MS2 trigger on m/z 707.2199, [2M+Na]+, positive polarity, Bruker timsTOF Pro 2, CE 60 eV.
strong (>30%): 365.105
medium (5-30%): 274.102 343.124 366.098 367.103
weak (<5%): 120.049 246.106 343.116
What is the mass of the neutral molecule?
342.1150
Suggest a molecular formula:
C17H18N4O2S
Contained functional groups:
amide; benzene ring; pyrazole; thiazole
Enter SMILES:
Cc1sc(NC(=O)c2cnn(C)c2)nc1-c1ccc(OCC)cc1
